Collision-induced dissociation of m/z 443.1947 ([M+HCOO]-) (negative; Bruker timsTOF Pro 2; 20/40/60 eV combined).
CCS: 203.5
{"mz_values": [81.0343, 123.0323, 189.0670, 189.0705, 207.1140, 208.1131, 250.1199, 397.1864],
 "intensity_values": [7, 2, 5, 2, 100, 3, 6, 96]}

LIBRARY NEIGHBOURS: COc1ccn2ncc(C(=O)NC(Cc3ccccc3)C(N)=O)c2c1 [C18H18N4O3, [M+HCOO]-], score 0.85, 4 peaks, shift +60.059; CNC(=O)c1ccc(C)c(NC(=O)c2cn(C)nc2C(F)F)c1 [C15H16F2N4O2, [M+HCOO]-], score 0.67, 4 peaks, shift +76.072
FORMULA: C21H26N4O4
RDBE: 11
SMILES: CC(=O)Nc1ccc(CNC(=O)N2CCC(NC(=O)c3ccoc3C)CC2)cc1
